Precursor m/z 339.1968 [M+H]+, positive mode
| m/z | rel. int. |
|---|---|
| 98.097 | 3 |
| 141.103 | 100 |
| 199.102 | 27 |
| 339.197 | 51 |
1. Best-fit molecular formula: C15H26N6OS
2. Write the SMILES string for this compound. CCc1nsc(N2CCN(C(=O)NC3CCN(C)CC3)CC2)n1
3. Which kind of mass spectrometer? Bruker timsTOF Pro 2
4. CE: 20 eV
5. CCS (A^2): 178.0
